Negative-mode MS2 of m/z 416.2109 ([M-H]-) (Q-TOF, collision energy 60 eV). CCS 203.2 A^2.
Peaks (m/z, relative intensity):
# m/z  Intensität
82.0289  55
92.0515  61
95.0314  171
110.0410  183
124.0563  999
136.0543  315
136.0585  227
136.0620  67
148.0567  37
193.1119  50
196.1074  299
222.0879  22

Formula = C21H28FN5O3
Smiles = CC1CN(c2cccc(F)c2)CCN1C(=O)NCC1CCCC12NC(=O)N(C)C2=O
